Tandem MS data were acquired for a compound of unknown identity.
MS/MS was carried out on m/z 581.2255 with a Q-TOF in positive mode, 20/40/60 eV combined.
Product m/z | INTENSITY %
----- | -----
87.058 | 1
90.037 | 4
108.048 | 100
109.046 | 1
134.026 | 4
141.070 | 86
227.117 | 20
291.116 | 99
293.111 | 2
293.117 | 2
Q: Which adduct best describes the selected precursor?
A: [2M+H]+
Q: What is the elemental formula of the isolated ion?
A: C30H37N4O4S2+
Q: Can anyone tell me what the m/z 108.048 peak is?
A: C3H10NOS+
Q: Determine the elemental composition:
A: C15H18N2O2S
Q: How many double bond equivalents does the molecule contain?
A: 8
Q: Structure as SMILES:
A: c1ccc2ccc(CNC(=O)NCCS(C)=O)cc2c1
